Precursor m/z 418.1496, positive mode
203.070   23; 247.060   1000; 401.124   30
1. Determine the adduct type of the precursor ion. [M+NH4]+
2. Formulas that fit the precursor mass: C21H20O8 (-0.1 ppm), C16H17N8O3P (-0.9 ppm), C11H22Cl2N8O4 (+4.2 ppm), C12H19F3N6O4S (+4.3 ppm), C16H21ClF4N2O3 (-4.8 ppm); 96 CHNOPSFCl formulas within 5 ppm
3. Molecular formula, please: C21H20O8
4. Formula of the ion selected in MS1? C21H24NO8+
5. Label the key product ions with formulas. 401.124 C21H21O8+; 247.060 C13H11O5+
6. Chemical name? 4-hydroxy-9-(4-hydroxy-3,5-dimethoxy-phenyl)-5a,6,8a,9-tetrahydro-5H-isobenzofuro[6,5-f][1,3]benzodioxol-8-one
7. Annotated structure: COc1cc(C2c3cc4c(c(O)c3CC3COC(=O)C32)OCO4)cc(OC)c1O
8. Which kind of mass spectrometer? Orbitrap ID-X
9. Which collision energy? 15% (normalized)
